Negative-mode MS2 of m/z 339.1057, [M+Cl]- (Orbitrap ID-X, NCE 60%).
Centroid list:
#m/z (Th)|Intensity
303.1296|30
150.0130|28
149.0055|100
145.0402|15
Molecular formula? C15H20N4OS
Determine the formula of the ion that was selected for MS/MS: C15H20ClN4OS-
What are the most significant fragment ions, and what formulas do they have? 303.1296 C15H19N4OS-, 150.0130 C6H4N3S-, 149.0055 C6H3N3S-
Canonical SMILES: c1cc2sc(NC3CCN(C4CCOCC4)C3)nc2cn1
